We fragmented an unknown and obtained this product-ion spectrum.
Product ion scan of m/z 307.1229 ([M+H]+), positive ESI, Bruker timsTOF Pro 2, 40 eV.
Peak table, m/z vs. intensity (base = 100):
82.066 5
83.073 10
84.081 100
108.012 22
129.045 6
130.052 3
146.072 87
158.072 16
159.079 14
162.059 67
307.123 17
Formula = C14H18N4O2S
Smiles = CS(=O)(=O)N1CCCC(Nc2ncnc3ccccc23)C1
